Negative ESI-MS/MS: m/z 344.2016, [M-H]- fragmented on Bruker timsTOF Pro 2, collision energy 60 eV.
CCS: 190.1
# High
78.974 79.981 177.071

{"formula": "C16H31N3O3S", "precursor_ion": "C16H30N3O3S-", "fragments": "177.071 C6H13N2O2S-; 79.981 H2NO2S-; 78.974 HNO2S-", "smiles": "CC(CC1CCCCC1)NC(=O)N1CCC(CS(N)(=O)=O)CC1"}
